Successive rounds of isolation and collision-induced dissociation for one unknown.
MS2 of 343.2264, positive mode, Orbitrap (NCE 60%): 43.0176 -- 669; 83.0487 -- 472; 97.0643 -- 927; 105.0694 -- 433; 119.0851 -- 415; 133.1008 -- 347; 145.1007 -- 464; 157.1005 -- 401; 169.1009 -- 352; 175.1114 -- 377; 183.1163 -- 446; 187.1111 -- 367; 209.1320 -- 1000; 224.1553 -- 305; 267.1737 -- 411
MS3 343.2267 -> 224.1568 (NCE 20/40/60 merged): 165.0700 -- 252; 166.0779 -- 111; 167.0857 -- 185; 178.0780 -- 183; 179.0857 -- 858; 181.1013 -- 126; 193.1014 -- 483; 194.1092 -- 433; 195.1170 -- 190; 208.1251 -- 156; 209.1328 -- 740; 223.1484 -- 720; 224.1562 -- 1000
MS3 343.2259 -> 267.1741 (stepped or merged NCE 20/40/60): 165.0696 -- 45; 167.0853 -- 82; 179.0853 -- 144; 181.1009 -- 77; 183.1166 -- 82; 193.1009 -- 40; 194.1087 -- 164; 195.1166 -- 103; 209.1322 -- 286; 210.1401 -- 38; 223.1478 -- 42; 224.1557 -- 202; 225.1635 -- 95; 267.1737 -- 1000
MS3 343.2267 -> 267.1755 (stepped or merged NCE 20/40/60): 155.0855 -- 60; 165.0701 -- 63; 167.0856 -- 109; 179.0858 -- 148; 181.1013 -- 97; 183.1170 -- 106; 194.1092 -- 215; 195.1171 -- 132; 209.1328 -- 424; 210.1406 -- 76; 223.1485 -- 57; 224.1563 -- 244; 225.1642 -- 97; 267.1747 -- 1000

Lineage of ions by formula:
C22H31O3+ -(C5H11O3)-> C17H20+
C22H31O3+ -(C3H8O2)-> C19H23O+
C22H31O3+ -(C3H8O2)-> C19H23O+
adduct	[M+H]+
formula	C22H30O3
name	megestrol
smiles	C(C)(=O)C1(O)CCC2C3C=C(C)C4=CC(=O)CCC4(C)C3CCC21C
